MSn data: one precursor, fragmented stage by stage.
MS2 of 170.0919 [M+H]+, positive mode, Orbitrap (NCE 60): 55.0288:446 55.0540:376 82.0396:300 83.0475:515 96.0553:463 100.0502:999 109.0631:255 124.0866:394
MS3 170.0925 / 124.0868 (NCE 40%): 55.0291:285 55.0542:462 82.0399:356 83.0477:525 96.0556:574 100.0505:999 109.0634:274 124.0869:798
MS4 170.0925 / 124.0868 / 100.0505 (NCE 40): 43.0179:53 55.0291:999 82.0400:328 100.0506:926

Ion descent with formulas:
C7H12N3O2+, minus CH2O2 gives C6H10N3+
formula: C7H11N3O2
smiles: CC(C)C(C(=O)O)c1ncn[nH]1
